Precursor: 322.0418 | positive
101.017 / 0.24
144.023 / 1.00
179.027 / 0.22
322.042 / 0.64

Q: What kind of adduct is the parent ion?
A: [M+H]+
Q: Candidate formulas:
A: C14H12ClN3O2S (+2.0 ppm), C7H14F2N3O5PS (-4.6 ppm), C9H6F3N5O5 (+7.5 ppm); 82 CHNOPSFCl formulas within 10 ppm
Q: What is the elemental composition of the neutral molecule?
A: C14H12ClN3O2S
Q: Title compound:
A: N-[1-(5-chloro-1-benzofuran-2-yl)ethyl]-4-methyl-1,2,3-thiadiazole-5-carboxamide
Q: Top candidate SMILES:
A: Cc1nnsc1C(=O)NC(C)c1cc2cc(Cl)ccc2o1
Q: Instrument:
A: Bruker timsTOF Pro 2
Q: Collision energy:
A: 20 eV
Q: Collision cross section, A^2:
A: 180.9
